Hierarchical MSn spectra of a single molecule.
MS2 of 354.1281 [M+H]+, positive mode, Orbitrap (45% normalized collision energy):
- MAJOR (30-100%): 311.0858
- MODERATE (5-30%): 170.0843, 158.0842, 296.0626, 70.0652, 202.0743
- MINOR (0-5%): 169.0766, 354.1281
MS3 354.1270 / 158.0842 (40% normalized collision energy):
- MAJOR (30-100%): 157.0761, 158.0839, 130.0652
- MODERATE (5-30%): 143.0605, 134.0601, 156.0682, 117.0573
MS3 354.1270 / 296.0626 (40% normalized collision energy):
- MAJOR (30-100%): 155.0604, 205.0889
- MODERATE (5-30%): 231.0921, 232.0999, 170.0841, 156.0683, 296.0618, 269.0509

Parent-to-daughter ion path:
C19H20N3O2S+, minus C9H10NO2S gives C10H10N2+
C19H20N3O2S+, minus C3H8N gives C16H12N2O2S+
Question: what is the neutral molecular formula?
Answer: C19H19N3O2S
Question: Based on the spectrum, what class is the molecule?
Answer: Diazinanes / Piperazines
Question: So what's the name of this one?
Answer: Intepirdine
Question: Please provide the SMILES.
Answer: O=S(=O)(c1ccccc1)c1cnc2c(N3CCNCC3)cccc2c1
